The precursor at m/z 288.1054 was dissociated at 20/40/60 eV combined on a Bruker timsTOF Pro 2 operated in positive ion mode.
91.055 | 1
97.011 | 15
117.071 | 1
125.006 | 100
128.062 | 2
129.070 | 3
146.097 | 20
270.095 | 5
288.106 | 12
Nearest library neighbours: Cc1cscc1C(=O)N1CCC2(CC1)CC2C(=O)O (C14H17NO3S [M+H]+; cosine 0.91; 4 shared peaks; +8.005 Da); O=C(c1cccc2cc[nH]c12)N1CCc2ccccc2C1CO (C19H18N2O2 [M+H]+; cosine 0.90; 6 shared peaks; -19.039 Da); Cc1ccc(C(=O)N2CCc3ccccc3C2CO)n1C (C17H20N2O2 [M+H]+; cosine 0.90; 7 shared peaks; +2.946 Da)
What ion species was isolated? [M+H]+
Give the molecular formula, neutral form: C16H17NO2S
What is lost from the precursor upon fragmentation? H2O (water) to 270.095
Note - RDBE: 9
Structural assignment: Cc1cscc1C(=O)N1CCc2ccccc2C1CO
